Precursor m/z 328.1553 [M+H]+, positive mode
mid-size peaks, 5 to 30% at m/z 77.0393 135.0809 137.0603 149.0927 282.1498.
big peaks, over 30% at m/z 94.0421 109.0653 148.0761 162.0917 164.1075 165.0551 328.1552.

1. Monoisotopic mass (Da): 327.1471
2. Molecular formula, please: C19H21NO4
3. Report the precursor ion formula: C19H22NO4+
4. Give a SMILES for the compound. COc1cccc(C(C(=O)O)N2CCc3cc(OC)ccc3C2)c1
5. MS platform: Bruker timsTOF Pro 2
6. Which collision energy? stepped 20/40/60 eV
7. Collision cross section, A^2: 180.3
